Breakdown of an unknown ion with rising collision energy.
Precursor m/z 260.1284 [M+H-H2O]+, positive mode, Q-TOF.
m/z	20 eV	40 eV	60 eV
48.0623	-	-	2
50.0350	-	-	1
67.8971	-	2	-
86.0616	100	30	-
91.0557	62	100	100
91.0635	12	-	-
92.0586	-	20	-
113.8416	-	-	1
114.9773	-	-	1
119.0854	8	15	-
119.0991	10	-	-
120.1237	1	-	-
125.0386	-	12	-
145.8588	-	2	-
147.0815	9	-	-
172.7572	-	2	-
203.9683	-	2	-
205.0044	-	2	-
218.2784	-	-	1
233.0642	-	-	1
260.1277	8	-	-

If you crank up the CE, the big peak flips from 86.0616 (C4H8NO+) to 91.0557 (C7H7+).
{"fragments": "119.0854 C9H11+; 91.0635 C3H9NO2+; 91.0557 C7H7+; 86.0616 C4H8NO+", "formula": "C15H19NO4", "smiles": "CC(Cc1ccccc1)C(=O)N1CCOCC1C(=O)O"}
